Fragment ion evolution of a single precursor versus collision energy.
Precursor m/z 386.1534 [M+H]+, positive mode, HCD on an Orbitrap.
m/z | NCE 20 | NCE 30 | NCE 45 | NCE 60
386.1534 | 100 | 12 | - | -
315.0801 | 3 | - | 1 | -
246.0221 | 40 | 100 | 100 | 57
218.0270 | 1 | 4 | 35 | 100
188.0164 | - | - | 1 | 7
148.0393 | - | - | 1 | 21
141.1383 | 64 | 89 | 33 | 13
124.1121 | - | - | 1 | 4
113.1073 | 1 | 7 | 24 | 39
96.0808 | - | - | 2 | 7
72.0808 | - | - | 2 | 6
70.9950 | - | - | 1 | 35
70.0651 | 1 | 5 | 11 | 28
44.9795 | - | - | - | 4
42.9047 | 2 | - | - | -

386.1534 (C20H24N3O3S+) rules the low-energy spectrum, and 218.0270 (C11H8NO2S+) rules the high-energy one.
Write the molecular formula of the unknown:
C20H23N3O3S
SMILES:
O=C(Cc1csc(-c2ccc3c(c2)OCO3)n1)N1CCC(N2CCCC2)C1
